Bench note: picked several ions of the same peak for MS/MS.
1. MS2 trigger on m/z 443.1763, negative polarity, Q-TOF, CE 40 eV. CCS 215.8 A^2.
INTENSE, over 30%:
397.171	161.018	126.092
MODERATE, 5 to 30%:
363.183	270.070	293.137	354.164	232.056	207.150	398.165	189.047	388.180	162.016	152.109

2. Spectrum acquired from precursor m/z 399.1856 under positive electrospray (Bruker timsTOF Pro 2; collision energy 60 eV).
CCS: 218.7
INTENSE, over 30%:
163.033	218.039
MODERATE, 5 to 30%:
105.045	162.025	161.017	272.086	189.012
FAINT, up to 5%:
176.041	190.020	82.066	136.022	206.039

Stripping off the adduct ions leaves 398.1781 from 443.1763 as [M+HCOO]-; 398.1783 from 399.1856 as [M+H]+.
Question: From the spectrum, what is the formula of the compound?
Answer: C21H26N4O2S
Question: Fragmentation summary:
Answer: from the [M+HCOO]- precursor, 397.171 C21H25N4O2S-, 270.070 C14H12N3OS-, 232.056 C11H10N3OS-, 161.018 C8H5N2S-, 126.092 C7H12NO-
Question: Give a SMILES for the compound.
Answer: O=C(CC1CCCC1)NC1CCN(C(=O)c2cnc(-c3ccncc3)s2)CC1
Question: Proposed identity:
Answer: 2-cyclopentyl-N-{1-[2-(pyridin-4-yl)-1,3-thiazole-5-carbonyl]piperidin-4-yl}acetamide
